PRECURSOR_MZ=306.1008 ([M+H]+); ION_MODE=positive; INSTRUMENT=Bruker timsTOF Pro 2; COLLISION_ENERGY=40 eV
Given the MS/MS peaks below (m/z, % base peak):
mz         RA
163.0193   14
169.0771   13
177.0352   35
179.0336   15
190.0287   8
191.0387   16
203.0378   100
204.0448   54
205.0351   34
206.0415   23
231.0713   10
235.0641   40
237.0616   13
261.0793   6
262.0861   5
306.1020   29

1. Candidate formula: C15H16ClN3O2
2. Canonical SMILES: COC1CC(C(N)=O)N(c2ccnc3ccc(Cl)cc23)C1
3. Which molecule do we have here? (2S,4S)-1-(6-chloroquinolin-4-yl)-4-methoxypyrrolidine-2-carboxamide
